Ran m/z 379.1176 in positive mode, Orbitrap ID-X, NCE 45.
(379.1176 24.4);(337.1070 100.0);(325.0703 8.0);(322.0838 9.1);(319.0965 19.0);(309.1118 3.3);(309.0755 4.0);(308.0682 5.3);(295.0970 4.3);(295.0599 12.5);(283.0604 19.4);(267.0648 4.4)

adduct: [M+H]+
candidate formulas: C22H18O6 (0.0 ppm), C16H19FN6S2 (+1.7 ppm), C13H27ClO8S (-3.2 ppm), C11H20ClN8O3P (+5.0 ppm); 73 CHNOPSFCl formulas within 5 ppm
formula: C22H18O6
neutral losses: C2H2O (ketene) to 337.1070, C2H4O2 (acetic acid) to 319.0965
class: Phenylpropanoids and polyketides > Isoflavonoids
smiles: CC(=O)Oc1ccc(-c2coc3cc4c(c(O)c3c2=O)C=CC(C)(C)O4)cc1
name: Alpinumisoflavone acetate
